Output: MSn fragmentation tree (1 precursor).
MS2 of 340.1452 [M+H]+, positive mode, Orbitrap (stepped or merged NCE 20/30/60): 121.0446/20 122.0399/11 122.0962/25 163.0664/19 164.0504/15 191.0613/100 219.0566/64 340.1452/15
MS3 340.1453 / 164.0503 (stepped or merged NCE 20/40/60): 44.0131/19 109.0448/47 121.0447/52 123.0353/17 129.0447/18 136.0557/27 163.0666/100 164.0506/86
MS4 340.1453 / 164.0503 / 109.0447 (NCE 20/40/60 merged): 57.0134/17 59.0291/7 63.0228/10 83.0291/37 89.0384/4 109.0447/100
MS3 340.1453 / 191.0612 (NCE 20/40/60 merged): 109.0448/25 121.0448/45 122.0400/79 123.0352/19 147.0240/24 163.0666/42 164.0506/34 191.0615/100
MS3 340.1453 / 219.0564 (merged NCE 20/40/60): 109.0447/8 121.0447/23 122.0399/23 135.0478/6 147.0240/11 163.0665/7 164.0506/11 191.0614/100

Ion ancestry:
C19H19FN3O2+, minus C9H11NO gives C10H8FN2O+
C19H19FN3O2+, minus C8H11N gives C11H8FN2O2+
- Neutral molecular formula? C19H18FN3O2
- Library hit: N-(2,5-DIMETHYLPHENYL)-2-[3-(4-FLUOROPHENYL)-5-OXO-2,5-DIHYDRO-1H-PYRAZOL-1-YL]ACETAMIDE
- Best-matching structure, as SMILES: Cc1ccc(C)c(NC(=O)Cn2[nH]c(-c3ccc(F)cc3)cc2=O)c1
